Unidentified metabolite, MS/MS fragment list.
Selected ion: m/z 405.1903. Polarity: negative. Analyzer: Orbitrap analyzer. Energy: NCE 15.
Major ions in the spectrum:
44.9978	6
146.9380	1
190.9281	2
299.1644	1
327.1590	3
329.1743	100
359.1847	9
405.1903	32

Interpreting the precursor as [M+HCOO]- gives M = 405.1903 - 44.9982, i.e. 360.1921 Da.
Accurate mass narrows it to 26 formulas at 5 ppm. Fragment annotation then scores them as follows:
C14H25FN6O4 -0.1 ppm, 97%
C15H29N4O4P -1.5 ppm, 97%
C16H29ClN4O3 -2.0 ppm, 97%
C11H26F2N6O5 -3.3 ppm, 97%
C21H28O5 -4.4 ppm, 97%
Rather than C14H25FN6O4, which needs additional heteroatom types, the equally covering C21H28O5 is selected (-4.4 ppm, RDBE 8).
Product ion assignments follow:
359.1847 C21H27O5-, loss of formic acid from the adduct (CH2O2)
329.1743 C20H25O4-, loss of C2H4O3
This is prednisolone (C21H28O5): C1=CC2(C)C(=CC1=O)CCC1C2C(O)CC2(C)C1CCC2(O)C(=O)CO
